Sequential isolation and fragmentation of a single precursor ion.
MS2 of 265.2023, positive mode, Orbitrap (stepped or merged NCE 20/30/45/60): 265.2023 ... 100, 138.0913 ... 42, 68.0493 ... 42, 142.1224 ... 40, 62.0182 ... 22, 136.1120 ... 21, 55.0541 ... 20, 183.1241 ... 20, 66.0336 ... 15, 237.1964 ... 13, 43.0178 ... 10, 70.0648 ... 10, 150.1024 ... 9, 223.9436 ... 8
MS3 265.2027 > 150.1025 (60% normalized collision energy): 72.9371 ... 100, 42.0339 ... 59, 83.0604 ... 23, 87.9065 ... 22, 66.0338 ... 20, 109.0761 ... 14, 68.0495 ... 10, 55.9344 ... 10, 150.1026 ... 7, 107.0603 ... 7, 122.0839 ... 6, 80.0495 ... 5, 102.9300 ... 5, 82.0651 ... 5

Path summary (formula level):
C14H25N4O+ -(C6H13NO)-> C8H12N3+
Q: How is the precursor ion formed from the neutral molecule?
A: [M+H]+
Q: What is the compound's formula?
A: C14H24N4O
Q: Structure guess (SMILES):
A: CC1(Cn2cc(CNC3CCCCC3)nn2)COC1
